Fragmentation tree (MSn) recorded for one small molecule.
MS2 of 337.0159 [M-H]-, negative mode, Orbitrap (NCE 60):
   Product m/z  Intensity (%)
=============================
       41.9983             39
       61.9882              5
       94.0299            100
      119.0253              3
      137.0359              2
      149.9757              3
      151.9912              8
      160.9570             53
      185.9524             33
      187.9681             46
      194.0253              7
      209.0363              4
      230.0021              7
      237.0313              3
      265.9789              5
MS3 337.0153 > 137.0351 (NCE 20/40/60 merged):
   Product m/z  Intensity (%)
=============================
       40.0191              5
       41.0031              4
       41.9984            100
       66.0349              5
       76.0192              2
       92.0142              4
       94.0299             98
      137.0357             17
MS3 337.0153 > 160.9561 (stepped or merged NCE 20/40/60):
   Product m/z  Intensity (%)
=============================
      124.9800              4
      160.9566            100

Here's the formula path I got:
C15H11Cl2N2O3- -(C9H6Cl2O)-> C6H5N2O2-
C15H11Cl2N2O3- -(C9H8N2O2)-> C6H3Cl2O-
1. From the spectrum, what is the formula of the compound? C15H12Cl2N2O3
2. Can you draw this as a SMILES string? c1(C(=O)NC2CCOc3c2ccc(Cl)c3Cl)cccc(=O)[nH]1
